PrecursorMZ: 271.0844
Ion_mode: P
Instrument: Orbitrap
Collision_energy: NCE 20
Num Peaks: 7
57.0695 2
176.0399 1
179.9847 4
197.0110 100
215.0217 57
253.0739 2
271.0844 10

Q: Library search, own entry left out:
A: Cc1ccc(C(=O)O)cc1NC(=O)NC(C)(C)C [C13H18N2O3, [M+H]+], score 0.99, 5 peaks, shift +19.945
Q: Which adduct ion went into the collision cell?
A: [M+H]+
Q: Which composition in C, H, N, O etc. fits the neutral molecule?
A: C12H15ClN2O3
Q: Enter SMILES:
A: CC(C)(C)NC(=O)Nc1ccc(Cl)c(C(=O)O)c1
Q: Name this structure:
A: 5-[(tert-butylcarbamoyl)amino]-2-chlorobenzoic acid
